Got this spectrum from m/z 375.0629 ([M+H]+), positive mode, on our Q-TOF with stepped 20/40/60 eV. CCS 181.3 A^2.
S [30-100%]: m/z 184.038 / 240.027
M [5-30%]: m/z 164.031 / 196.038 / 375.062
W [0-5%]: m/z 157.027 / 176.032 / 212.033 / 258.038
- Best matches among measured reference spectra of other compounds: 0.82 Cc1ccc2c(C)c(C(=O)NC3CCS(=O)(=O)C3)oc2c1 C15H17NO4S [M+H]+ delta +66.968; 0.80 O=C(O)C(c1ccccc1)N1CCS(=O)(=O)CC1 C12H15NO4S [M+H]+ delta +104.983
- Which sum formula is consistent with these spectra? C15H13F3N2O4S
- Interpreted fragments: 196.038 C10H5F3N+; 184.038 C9H5F3N+; 164.031 C9H4F2N+
- Equivalents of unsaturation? 9
- Which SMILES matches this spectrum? O=C(c1cc2ccc(C(F)(F)F)cc2[nH]c1=O)N1CCS(=O)(=O)CC1
